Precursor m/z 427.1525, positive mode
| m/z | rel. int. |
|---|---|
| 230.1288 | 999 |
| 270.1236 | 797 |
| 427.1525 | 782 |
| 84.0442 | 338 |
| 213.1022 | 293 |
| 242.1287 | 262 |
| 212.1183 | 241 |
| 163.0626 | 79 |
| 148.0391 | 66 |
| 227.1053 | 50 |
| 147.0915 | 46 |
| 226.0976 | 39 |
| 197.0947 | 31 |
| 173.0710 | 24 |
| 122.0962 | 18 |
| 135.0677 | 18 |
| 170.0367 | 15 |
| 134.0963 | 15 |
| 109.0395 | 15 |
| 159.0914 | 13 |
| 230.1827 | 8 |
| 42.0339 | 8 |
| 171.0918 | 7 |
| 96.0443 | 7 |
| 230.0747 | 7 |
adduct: [M+H]+
neutral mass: 426.1459
formula: C22H23ClN4O3
fragments: 270.1236 C15H16N3O2+; 242.1287 C14H16N3O+; 230.1288 C13H16N3O+; 226.0976 C13H12N3O+; 213.1022 C13H13N2O+; 212.1183 C13H14N3+; 148.0391 C8H6NO2+
smiles: n1(CC(=O)Nc2ccc(OC)c(Cl)c2)c(Nc2cc(C)cc(C)c2)nc(C)cc1=O
instrument: Orbitrap ID-X
collision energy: NCE 20/30/60 merged
